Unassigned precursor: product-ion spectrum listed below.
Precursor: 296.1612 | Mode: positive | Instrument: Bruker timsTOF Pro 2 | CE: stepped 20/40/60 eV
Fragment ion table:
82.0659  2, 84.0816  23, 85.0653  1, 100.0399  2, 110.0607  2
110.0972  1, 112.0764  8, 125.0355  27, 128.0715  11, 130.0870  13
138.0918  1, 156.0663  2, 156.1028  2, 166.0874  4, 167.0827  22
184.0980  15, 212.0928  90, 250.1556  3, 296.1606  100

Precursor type [M+H]+; M(neutral) = 296.1612 - 1.0073 = 295.1539 Da.
Considering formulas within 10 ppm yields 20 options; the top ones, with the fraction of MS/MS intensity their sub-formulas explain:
C14H21N3O4 +2.4 ppm, 100%
C9H22ClN7O2 +5.3 ppm, 69%
C8H22N7O3P +5.9 ppm, 79%
Preferred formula C14H21N3O4 -- +2.4 ppm, RDBE 6, strongest fragment support.
How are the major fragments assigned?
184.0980 C9H14NO3+, loss of C5H8N2O
167.0827 C8H11N2O2+, loss of C6H11NO2
130.0870 C6H12NO2+, loss of C8H10N2O2
128.0715 C6H10NO2+, loss of C8H12N2O2
125.0355 C5H5N2O2+, loss of C9H17NO2
112.0764 C6H10NO+, loss of C8H12N2O3
84.0816 C5H10N+, loss of C9H12N2O4
Here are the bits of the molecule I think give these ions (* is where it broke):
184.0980 *CCC(=O)N1CCC(C)(C(=O)O)C1
167.0827 *C(=O)CCc1nc(C(C)C)no1
130.0870 *N1CCC(C)(C(=O)O)C1
128.0715 *N1CCC(C)(C(=O)O)C1
Record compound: 3-methyl-1-{3-[3-(propan-2-yl)-1,2,4-oxadiazol-5-yl]propanoyl}pyrrolidine-3-carboxylic acid [C14H21N3O4] CC(C)c1noc(CCC(=O)N2CCC(C)(C(=O)O)C2)n1
